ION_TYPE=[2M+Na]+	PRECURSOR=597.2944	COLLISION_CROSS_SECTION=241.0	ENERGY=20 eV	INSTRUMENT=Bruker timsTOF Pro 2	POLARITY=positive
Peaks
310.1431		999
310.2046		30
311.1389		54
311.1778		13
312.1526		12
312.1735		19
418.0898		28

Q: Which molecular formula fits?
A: C17H21NO3
Q: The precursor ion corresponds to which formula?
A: C34H42N2NaO6+
